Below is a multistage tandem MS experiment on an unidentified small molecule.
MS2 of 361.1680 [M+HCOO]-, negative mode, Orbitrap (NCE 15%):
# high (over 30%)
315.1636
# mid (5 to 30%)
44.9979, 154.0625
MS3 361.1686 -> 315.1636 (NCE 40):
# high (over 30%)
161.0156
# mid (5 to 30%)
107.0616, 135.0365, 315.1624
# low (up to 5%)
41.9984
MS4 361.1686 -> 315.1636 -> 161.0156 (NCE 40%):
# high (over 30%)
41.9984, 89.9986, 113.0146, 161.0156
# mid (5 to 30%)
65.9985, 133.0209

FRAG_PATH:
C18H22FN4O3- -(CH2O2)-> C17H20FN4O- -(C9H18N2)-> C8H2FN2O-
What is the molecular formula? C17H21FN4O. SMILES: N#Cc1cc(NC(=O)N2CCC(CN3CCCC3)C2)ccc1F.
